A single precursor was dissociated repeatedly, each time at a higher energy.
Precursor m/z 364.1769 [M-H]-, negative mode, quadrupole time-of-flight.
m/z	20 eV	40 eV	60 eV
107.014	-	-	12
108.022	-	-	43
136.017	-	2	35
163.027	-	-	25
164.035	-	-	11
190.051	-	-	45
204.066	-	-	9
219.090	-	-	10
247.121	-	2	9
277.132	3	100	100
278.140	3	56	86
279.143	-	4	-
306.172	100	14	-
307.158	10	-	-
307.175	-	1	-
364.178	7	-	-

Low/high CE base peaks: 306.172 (C17H24NO4-) / 277.132 (C15H19NO4-).
fragments	306.172 C17H24NO4-, 278.140 C15H20NO4-, 277.132 C15H19NO4-, 190.051 C10H8NO3-, 164.035 C8H6NO3-, 136.017 C7H4O3-, 108.022 C6H4O2-, 107.014 C6H3O2-
formula	C19H27NO6
smiles	CCOc1cc(C(=O)N2CCOCC2CC(C)C)ccc1OCC(=O)O
name	2-{2-ethoxy-4-[3-(2-methylpropyl)morpholine-4-carbonyl]phenoxy}acetic acid
